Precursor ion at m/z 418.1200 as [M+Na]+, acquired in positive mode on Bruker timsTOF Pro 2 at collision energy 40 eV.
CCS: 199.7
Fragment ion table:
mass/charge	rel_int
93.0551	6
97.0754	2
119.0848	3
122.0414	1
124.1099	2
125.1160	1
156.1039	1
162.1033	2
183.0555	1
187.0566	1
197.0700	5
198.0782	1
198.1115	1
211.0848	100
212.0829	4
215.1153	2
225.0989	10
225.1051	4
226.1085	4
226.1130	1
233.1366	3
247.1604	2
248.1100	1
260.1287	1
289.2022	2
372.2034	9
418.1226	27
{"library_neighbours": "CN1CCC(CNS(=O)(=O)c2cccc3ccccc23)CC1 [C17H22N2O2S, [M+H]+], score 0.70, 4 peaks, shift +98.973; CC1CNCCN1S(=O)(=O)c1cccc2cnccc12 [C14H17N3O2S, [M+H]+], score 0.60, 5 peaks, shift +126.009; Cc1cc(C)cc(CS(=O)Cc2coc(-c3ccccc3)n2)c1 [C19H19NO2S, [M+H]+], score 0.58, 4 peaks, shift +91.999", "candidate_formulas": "C21H21N3O3S (+1.1 ppm), C19H23F2N3S2 (+1.6 ppm), C18H23Cl2N5O (+7.1 ppm); 140 CHNOPSFCl formulas within 10 ppm", "formula": "C21H21N3O3S", "precursor_ion": "C21H21N3NaO3S+", "groups": "lactam, sulfonamide, benzene ring, pyridine", "name": "N-ethyl-N-(2-oxo-1-phenylpyrrolidin-3-yl)isoquinoline-5-sulfonamide", "smiles": "CCN(C1CCN(c2ccccc2)C1=O)S(=O)(=O)c1cccc2cnccc12"}
